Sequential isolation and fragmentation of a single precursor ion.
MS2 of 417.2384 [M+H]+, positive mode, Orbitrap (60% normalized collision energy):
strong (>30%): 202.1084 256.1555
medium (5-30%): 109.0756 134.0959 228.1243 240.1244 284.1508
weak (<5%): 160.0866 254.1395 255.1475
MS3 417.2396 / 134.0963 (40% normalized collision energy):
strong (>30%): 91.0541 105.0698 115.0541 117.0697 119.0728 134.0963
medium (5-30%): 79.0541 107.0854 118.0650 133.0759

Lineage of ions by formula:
C24H29N6O+, minus C15H17N5O gives C9H12N+
Formula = C24H28N6O
Name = 2-{1-[4-(3,5-DIMETHYL-1H-PYRAZOL-1-YL)PYRIMIDIN-2-YL]PIPERIDINE-4-CARBONYL}-1,2,3,4-TETRAHYDROISOQUINOLINE
Smiles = Cc1cc(C)n(-c2ccnc(N3CCC(C(=O)N4CCc5ccccc5C4)CC3)n2)n1
